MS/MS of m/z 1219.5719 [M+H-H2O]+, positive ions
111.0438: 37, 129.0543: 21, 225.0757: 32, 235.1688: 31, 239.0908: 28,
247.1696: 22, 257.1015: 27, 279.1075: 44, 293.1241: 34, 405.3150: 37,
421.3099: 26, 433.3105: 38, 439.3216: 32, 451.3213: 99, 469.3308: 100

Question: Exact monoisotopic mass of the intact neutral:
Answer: 1236.5775
Question: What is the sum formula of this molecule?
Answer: C58H92O28
Question: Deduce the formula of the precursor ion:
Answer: C58H91O27+
Question: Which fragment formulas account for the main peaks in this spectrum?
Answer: 293.1241 C12H21O8+, 279.1075 C11H19O8+, 111.0438 C6H7O2+
Question: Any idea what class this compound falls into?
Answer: Prenol lipids / Terpene glycosides
Question: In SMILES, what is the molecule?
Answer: C1CC2(C(=O)OC3OCC(O)C(O)C3OC3OC(C)C(OC4OCC(O)C(OC5OC(C)C(O)C(O)C5O)C4O)C(O)C3O)CCC3(C)C(=CCC4C5(C)CC(O)C(OC6OC(C(=O)O)C(O)C(O)C6O)C(C)(CO)C5C(O)CC43C)C2CC1(C)C
Question: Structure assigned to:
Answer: Butyroside C
Question: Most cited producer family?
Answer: Sapotaceae
Question: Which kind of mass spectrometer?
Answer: Orbitrap ID-X
Question: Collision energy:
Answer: NCE 20%
